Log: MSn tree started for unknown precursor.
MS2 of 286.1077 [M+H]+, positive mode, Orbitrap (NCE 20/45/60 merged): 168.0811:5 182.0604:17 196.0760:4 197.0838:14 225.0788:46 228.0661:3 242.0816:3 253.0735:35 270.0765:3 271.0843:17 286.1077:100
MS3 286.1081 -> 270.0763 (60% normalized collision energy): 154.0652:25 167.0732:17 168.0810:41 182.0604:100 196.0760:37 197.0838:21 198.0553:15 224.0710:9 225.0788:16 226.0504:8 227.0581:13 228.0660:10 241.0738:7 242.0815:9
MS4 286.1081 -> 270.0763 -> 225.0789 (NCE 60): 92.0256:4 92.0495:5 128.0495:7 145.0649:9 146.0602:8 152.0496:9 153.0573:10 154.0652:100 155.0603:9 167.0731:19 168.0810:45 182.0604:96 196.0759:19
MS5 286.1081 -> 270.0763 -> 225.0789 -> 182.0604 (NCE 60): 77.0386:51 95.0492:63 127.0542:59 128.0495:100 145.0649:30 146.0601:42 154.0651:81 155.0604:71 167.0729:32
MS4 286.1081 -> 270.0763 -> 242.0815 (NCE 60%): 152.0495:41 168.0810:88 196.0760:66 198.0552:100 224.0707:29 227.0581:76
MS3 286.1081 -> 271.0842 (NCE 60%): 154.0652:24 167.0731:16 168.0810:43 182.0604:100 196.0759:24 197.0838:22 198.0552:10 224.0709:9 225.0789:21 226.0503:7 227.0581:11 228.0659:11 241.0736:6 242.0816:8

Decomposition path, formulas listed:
C16H16NO4+ -(CH4)-> C15H12NO4+ -(CHO2)-> C14H11NO2+ -(C2H3O)-> C12H8NO+
C16H16NO4+ -(CH4)-> C15H12NO4+ -(CO)-> C14H12NO3+
C16H16NO4+ -(CH3)-> C15H13NO4+
- MolecularFormula: C16H15NO4
- Known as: 1,3-dimethoxy-2-hydroxy-10-methyl-9(10h)-acridinone
- Canonical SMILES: COc1cc2c(c(OC)c1O)c(=O)c1ccccc1n2C
